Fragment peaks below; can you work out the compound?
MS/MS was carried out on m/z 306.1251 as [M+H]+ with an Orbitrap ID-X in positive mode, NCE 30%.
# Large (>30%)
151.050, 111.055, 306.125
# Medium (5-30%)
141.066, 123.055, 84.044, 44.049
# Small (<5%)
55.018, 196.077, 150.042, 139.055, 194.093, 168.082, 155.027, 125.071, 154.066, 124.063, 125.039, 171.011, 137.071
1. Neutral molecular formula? C15H16FN3O3
2. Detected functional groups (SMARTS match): amide; benzene ring; pyrimidine; aryl fluoride
3. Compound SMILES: Cc1cc(=O)n(CC(=O)NCCOc2ccc(F)cc2)cn1
